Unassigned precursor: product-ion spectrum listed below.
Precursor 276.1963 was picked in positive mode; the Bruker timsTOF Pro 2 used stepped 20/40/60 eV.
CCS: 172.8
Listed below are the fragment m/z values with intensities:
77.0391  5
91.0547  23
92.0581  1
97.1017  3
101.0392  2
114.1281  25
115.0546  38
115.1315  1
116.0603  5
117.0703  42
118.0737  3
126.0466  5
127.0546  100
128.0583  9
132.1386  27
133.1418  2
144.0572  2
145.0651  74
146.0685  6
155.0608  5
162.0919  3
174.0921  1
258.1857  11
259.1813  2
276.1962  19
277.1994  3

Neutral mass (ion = [M+H]+): 276.1963 - 1.0073 = 275.1890 Da.
Q: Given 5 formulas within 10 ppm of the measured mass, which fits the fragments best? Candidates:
C17H25NO2 +1.8 ppm, 64%
C14H26FNO3 -2.4 ppm, 14%
C12H26ClN5 +4.9 ppm, 8%
C10H22FN7O +7.4 ppm, 15%
C17H25NO2 is favoured by the fragmentation data (+1.8 ppm; RDBE 6).
Product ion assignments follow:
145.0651 C10H9O+, loss of C7H17NO
132.1386 C7H18NO+, loss of C10H8O
127.0546 C10H7+, loss of C7H19NO2
117.0703 C9H9+, loss of C8H17NO2
115.0546 C9H7+, loss of C8H19NO2
With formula C17H25NO2, the structure that explains the spectrum is CCC(CC)(CO)CNC(=O)C1CC1c1ccccc1.
